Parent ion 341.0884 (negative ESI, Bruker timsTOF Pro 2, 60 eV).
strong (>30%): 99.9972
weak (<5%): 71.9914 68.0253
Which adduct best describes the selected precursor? [M-H]-
Which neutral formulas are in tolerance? C12H18F3N2O4P (+0.1 ppm), C17H15FN4OS (+1.8 ppm), C9H16F6N4OS (+2.3 ppm), C21H17ClF2 (-8.8 ppm), C11H14N6O7 (+9.6 ppm); 88 CHNOPSFCl formulas within 10 ppm
Which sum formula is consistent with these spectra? C17H15FN4OS
Resolved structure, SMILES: Cc1cc(NC(=O)c2ccccc2CSc2nnc[nH]2)ccc1F
